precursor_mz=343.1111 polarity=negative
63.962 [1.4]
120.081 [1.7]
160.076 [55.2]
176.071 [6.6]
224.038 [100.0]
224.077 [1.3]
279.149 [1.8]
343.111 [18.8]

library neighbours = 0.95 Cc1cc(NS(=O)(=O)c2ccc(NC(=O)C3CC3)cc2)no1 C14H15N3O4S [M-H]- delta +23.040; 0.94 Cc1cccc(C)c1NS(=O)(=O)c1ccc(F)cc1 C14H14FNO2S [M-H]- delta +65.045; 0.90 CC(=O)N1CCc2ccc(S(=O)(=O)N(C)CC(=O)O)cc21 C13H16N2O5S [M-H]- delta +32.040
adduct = [M-H]-
neutral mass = 344.1195
formula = C18H20N2O3S
rdbe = 10
smiles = Cc1cccc(C)c1NS(=O)(=O)c1ccc(C2CNC(=O)C2)cc1
instrument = Orbitrap ID-X
collision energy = NCE 45%
